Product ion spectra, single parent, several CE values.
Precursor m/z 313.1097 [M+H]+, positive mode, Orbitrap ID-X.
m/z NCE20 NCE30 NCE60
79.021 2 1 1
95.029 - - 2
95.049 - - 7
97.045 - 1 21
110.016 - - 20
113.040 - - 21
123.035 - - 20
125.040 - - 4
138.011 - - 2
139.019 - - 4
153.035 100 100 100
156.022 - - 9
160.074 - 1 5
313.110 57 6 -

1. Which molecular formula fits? C16H13FN4O2
2. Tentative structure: COc1ccc(F)cc1C(=O)Nc1cccc(-c2ncn[nH]2)c1
